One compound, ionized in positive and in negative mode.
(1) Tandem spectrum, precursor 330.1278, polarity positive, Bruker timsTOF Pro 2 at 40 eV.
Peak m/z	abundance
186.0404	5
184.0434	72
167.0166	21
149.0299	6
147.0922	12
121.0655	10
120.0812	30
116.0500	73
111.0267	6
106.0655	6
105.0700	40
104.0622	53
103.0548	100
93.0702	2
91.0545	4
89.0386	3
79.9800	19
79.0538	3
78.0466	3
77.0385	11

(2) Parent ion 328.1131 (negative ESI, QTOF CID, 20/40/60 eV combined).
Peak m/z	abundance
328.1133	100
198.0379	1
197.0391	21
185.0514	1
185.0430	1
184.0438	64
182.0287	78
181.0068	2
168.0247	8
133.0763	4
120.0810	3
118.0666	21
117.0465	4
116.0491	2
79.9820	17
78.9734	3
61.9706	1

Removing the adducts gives 329.1205 from 330.1278 as [M+H]+; 329.1204 from 328.1131 as [M-H]-.
- Candidate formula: C17H19N3O2S
- Assigned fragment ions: from the [M-H]- precursor, 197.0391 C8H9N2O2S-, 184.0438 C8H10NO2S-, 182.0287 C8H8NO2S-, 118.0666 C8H8N-, 79.9820 H2NO2S-
- Top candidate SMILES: c1ccc(C(C)N(C)Cc2ccc(C#N)cc2)cc1S(N)(=O)=O
